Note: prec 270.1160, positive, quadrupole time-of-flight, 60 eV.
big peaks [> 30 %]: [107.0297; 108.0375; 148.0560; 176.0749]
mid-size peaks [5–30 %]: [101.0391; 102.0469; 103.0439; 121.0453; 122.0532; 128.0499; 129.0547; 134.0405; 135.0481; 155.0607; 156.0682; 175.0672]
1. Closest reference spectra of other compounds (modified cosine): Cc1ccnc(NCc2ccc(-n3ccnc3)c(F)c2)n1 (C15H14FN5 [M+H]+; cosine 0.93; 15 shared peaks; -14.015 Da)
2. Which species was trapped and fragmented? [M+H]+
3. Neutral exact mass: 269.1077
4. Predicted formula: C14H12FN5
5. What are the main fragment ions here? 176.0749 C10H9FN2+; 108.0375 C7H5F+; 107.0297 C7H4F+
6. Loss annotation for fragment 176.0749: C4H4N3
7. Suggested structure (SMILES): Fc1cc(CNc2cnccn2)ccc1-n1ccnc1
